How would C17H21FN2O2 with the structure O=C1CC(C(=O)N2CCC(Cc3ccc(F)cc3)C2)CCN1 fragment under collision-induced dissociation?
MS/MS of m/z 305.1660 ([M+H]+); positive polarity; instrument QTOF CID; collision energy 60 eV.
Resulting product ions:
Peak	m/z	Int.	Ion
1	80.0500	13	C5H6N+
2	98.0607	36	C5H8NO+
3	109.0452	100	C7H6F+
4	128.0622	6	C10H8+
5	133.0464	9	C9H6F+
6	135.0620	24	C9H8F+
7	148.0693	7	C10H9F+
8	163.0919	9	C11H12F+
